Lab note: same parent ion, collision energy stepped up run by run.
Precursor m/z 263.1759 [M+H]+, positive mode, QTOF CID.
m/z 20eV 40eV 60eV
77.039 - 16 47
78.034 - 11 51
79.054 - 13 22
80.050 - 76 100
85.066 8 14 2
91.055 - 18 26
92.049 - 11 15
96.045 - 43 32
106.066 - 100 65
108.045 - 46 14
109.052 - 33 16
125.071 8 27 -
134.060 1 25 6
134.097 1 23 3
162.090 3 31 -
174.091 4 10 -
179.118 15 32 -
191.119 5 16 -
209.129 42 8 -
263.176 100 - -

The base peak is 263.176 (C15H23N2O2+) when the collision energy is low and 80.050 (C5H6N+) when it is high.
Formula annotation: C15H22N2O2
Compound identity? N-[(2-cyclobutoxypyridin-4-yl)methyl]-2-methyloxolan-3-amine
Molecular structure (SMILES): CC1OCCC1NCc1ccnc(OC2CCC2)c1
